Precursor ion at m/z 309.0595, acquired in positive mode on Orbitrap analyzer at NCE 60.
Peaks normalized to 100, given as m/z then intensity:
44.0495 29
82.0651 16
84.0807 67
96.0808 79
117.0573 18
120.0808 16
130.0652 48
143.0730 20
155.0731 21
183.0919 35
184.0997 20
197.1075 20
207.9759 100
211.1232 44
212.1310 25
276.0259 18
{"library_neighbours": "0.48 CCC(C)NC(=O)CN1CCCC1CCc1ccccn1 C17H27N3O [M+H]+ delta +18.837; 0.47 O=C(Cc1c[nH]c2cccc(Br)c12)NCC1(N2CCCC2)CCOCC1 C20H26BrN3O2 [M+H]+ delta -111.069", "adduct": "[M+H]+", "formula": "C14H17BrN2O", "precursor_ion": "C14H18BrN2O+", "fragments": "212.1310 C14H16N2+; 211.1232 C14H15N2+; 207.9759 C9H7BrN+; 183.0919 C12H11N2+; 130.0652 C9H8N+; 96.0808 C6H10N+; 84.0807 C5H10N+; 44.0495 C2H6N+", "diagnostic_ions": "130.0652 = indolylmethyl (quinolinium)", "smiles": "CN1CCCC1C(O)c1c[nH]c2ccc(Br)cc12", "name": "(S)-(5-bromo-1H-indol-3-yl)((R)-1-methylpyrrolidin-2-yl)methanol"}
